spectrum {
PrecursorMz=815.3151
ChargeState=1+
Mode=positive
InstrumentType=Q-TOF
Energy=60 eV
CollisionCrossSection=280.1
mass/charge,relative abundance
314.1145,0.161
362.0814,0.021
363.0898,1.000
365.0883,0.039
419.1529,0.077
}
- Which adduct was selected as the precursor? [2M+Na]+
- Elemental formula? C21H24N4O2S
